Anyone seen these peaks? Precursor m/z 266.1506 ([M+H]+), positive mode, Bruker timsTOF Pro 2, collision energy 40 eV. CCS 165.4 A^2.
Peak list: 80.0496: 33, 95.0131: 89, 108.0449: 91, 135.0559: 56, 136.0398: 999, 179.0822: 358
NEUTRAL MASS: 265.1426
FORMULA: C13H19N3O3
GROUPS: amide, tertiary amine, pyridine, morpholine
SMILES: Cn1cc(C(=O)NCCN2CCOCC2)ccc1=O
NAME: 1-methyl-N-[2-(morpholin-4-yl)ethyl]-6-oxo-1,6-dihydropyridine-3-carboxamide
